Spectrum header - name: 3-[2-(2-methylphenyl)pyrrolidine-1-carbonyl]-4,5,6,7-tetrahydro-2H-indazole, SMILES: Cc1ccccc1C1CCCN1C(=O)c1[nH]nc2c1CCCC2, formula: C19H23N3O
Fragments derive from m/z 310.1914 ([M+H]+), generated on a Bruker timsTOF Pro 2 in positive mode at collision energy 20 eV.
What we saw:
310.1920 100
149.0716 56
145.1019 26
178.0983 13
166.0983 7
218.1299 7
162.1290 2
